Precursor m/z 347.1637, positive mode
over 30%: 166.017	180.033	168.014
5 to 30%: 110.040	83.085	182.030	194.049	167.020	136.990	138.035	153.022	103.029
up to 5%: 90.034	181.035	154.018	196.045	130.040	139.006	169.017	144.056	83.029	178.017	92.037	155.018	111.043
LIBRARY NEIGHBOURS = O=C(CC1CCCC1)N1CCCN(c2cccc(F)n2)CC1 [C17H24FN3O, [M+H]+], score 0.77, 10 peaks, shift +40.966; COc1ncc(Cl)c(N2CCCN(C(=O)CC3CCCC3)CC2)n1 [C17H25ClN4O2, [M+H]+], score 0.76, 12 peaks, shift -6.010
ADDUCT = [M+H]+
CANDIDATE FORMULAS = C18H23ClN4O (+1.1 ppm), C13H28FO7P (+2.2 ppm), C15H24ClFN4O2 (-2.2 ppm), C13H23ClF4N4 (+4.9 ppm), C21H19FN4 (-8.5 ppm); 65 CHNOPSFCl formulas within 10 ppm
FORMULA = C18H23ClN4O
RDBE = 9
SMILES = c1nc(N2CCCN(C(=O)CC3CCCC3)CC2)c(Cl)cc1C#N
INSTRUMENT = Bruker timsTOF Pro 2
COLLISION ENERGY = 60 eV
CCS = 180.7
